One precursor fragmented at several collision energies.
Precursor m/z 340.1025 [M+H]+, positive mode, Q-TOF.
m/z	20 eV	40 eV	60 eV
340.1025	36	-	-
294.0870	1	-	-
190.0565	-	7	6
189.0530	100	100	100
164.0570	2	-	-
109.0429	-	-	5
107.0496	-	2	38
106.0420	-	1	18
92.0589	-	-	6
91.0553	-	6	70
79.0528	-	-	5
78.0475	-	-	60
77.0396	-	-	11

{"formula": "C14H12F3N5O2", "smiles": "O=c1c2cnn(C)c2nnn1Cc1cccc(OCC(F)(F)F)c1"}
